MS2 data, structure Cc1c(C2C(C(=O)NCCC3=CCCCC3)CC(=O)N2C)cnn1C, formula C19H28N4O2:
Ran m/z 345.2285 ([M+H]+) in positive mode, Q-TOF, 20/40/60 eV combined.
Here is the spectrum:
(70.066 149) C4H8N+, (97.077 131) C5H9N2+, (98.060 999) C5H8NO+, (109.101 155) C8H13+, (123.055 129) C6H7N2O+, (133.076 178) C8H9N2+, (135.092 945) C8H11N2+, (138.103 303) C7H12N3+, (161.071 286) C9H9N2O+, (163.087 272) C9H11N2O+, (192.114 381) C10H14N3O+, (194.129 552) C10H16N3O+, (220.109 791) C11H14N3O2+, (249.160 349) C14H21N2O2+, (314.187 295) C18H24N3O2+, (345.228 767) C19H29N4O2+
Ion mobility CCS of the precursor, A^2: 189.9
